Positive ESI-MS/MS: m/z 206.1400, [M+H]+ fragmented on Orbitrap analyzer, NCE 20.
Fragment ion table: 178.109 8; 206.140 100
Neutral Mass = 205.1327
Formula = C10H15N5
Precursor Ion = C10H16N5+
Class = Organoheterocyclic compounds > Triazolopyrimidines
Smiles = CCN(CC)c1cc(C)nc2ncnn12
Name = trapidil
